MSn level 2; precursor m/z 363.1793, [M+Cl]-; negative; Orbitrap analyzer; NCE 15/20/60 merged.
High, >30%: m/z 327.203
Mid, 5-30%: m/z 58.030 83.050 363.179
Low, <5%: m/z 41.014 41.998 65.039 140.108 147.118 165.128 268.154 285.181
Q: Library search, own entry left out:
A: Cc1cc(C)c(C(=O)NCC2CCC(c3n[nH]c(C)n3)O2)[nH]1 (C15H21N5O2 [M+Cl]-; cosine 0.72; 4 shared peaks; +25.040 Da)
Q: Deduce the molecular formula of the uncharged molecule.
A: C15H28N4O4
Q: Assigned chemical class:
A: Amino acids, peptides, and analogues
Q: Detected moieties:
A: carboxylic acid; amide; alcohol; guanidine
Q: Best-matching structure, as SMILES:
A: CCC(CC)C(NC(C)=O)C1C(N=C(N)N)CC(C(=O)O)C1O
Q: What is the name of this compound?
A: Peramivir
